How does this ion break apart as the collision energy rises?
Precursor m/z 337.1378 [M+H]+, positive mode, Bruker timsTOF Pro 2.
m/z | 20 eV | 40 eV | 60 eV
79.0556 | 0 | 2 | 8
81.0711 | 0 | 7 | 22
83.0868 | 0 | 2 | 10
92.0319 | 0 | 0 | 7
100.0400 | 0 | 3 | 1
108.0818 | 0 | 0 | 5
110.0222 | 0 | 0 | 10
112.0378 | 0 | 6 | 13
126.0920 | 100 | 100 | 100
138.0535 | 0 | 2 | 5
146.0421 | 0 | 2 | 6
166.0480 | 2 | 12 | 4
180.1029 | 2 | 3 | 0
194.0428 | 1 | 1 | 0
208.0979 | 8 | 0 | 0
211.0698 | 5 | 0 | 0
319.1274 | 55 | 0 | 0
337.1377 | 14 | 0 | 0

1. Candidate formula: C14H19F3N2O4
2. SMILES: O=C(O)C1CCC(NC(=O)C2CC(=O)N(CC(F)(F)F)C2)CC1
